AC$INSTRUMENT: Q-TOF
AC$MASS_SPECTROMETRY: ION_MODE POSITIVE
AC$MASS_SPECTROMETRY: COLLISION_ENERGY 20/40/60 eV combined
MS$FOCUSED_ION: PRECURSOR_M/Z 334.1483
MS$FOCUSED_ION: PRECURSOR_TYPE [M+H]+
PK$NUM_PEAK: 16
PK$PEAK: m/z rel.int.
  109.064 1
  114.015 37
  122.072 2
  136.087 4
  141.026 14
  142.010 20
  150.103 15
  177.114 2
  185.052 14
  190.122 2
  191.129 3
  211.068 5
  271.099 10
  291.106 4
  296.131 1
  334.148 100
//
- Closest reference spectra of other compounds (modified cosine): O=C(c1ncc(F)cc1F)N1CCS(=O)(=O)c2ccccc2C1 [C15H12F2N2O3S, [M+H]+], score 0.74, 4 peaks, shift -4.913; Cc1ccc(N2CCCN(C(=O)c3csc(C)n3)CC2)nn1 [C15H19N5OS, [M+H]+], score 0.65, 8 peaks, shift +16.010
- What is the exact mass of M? 333.1401
- Identify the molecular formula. C16H17F2N5O
- Which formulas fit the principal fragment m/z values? 291.106 C14H13F2N4O+; 271.099 C14H12FN4O+; 211.068 C10H9F2N2O+; 185.052 C8H7F2N2O+; 150.103 C8H12N3+; 142.010 C6H2F2NO+; 141.026 C6H3F2N2+; 114.015 C5H2F2N+
- Structure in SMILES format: O=C(c1ncc(F)cc1F)N1CCN(c2cc(C3CC3)n[nH]2)CC1
- Which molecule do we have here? 1-(3-cyclopropyl-1H-pyrazol-5-yl)-4-(3,5-difluoropyridine-2-carbonyl)piperazine
